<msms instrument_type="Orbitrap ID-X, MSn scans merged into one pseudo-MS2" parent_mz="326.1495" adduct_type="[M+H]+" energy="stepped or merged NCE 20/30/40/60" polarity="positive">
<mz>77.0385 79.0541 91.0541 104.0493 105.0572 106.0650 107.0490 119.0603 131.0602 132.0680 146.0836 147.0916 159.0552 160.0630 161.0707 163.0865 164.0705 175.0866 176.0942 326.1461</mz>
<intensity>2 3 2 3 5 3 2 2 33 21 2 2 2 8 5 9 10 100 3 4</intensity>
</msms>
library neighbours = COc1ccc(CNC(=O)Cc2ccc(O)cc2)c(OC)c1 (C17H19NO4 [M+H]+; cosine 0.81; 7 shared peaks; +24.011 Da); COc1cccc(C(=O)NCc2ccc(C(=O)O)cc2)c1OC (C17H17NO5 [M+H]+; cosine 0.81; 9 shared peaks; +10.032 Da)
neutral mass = 325.1426
formula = C18H19N3O3
precursor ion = C18H20N3O3+
fragments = 175.0866 C10H11N2O+; 132.0680 C8H8N2+; 131.0602 C8H7N2+
smiles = Cc1ccc(C(=O)O)cc1NCc1ccc2c(c1)n(C)c(=O)n2C
